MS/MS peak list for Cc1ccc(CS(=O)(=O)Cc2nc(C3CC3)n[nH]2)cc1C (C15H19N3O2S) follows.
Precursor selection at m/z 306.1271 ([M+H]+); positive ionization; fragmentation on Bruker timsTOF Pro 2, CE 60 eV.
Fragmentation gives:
123.079	4
119.086	100	C9H11+
117.070	20	C9H9+
115.054	9
104.062	25	C8H8+
103.055	17	C8H7+
93.070	8	C7H9+
91.054	87	C7H7+
79.054	8
77.039	18	C6H5+
65.038	2
Ion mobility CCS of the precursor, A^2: 169.9
